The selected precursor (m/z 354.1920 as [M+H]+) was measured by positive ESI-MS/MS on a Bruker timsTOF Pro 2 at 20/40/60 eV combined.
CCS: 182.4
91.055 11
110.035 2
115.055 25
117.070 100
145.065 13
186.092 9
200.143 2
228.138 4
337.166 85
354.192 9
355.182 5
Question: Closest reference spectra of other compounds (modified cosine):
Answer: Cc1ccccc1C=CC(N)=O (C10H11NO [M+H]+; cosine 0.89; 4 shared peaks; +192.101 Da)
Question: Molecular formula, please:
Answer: C19H23N5O2
Question: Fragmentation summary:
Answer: 337.166 C19H21N4O2+, 228.138 C15H18NO+, 186.092 C12H12NO+, 145.065 C10H9O+, 117.070 C9H9+, 115.055 C9H7+, 91.055 C7H7+
Question: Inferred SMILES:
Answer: NC(=O)c1ncn(C2CCN(C(=O)C3(c4ccccc4)CC3)CC2)c1N
